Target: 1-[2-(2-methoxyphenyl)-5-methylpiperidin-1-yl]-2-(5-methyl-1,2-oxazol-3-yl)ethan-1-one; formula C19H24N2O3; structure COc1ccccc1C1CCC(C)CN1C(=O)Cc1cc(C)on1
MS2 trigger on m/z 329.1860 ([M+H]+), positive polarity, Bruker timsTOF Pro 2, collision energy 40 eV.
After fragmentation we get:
206.155(3) C13H20NO+
189.128(5) C13H17O+
160.089(4) C11H12O+
147.081(38) C10H11O+
135.081(4) C9H11O+
132.057(5) C9H8O+
124.040(77) C6H6NO2+
121.065(100) C8H9O+
98.097(6) C6H12N+
96.045(25) C5H6NO+
93.071(14) C7H9+
91.055(78) C7H7+
CCS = 176.6
